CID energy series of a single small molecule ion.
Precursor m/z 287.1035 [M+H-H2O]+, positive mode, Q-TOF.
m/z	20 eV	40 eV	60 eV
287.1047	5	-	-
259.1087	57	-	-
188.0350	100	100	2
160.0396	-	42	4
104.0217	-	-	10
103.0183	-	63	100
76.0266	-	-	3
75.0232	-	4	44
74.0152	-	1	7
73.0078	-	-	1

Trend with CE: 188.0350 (C10H6NO3+) dominant early, 103.0183 (C7H3O+) dominant late.
{"fragments": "259.1087 C14H15N2O3+, 188.0350 C10H6NO3+, 160.0396 C9H6NO2+, 103.0183 C7H3O+, 75.0232 C6H3+", "formula": "C15H16N2O5", "smiles": "CN1C(=O)c2ccc(C(=O)NCC(C)(C)C(=O)O)cc2C1=O", "name": "2,2-dimethyl-3-[(2-methyl-1,3-dioxo-2,3-dihydro-1H-isoindol-5-yl)formamido]propanoic acid"}
